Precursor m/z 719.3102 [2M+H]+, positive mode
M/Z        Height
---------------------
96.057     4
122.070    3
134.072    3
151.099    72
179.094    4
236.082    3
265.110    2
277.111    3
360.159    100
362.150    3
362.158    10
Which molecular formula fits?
C18H22ClN5O
Best-matching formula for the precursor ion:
C36H45Cl2N10O2+
Fragment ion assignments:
360.159 C18H23ClN5O+, 151.099 C7H11N4+, 96.057 C4H6N3+
Proposed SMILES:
c1cccc(Cl)c1CC1CN(C(=O)C2Cn3c(C)nnc3CN2C)C1
Instrument:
Bruker timsTOF Pro 2
CE:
60 eV
Collision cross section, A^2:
277.7
